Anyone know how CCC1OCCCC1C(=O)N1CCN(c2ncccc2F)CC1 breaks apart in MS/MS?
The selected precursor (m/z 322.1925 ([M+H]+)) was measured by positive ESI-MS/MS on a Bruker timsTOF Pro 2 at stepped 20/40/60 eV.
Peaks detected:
MAJOR: m/z 139.0677 [C7H8FN2+], 182.1099 [C9H13FN3+], 322.1931 [C17H25FN3O2+]
MODERATE: m/z 95.0865 [C7H11+], 113.0972 [C7H13O+], 141.0919 [C8H13O2+], 208.0891 [C10H11FN3O+]
MINOR: m/z 71.0504 [C4H7O+], 96.0255 [C5H3FN+], 112.0570, 113.0529 [C5H6FN2+], 165.0835 [C9H10FN2+], 166.0792 [C8H9FN3+], 304.1827 [C17H23FN3O+]
CCS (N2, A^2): 174.4
